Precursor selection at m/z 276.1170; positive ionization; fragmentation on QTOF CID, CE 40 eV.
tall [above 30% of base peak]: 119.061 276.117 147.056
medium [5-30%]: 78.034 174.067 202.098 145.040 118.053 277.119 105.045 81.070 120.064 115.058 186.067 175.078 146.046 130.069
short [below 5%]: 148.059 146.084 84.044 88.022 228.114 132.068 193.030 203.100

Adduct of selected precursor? [M+H]+. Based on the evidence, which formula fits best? C14H17N3OS. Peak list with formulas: 147.056 C8H7N2O+; 119.061 C7H7N2+; 78.034 C5H4N+. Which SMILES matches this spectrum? CC1CN(C(=O)c2cnc3ccccn23)CC(C)S1.
